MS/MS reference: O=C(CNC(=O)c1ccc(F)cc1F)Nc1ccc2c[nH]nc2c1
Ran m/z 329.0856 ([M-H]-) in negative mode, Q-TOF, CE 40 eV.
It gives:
132.057 <100%> 215.059 <39%>
93.015 <36%> 158.036 <34%>
113.021 <32%> 152.031 <23%>
120.025 <16%> 104.051 <15%>
